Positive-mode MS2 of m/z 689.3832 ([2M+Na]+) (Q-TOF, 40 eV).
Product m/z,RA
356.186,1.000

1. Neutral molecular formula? C17H24FN5O
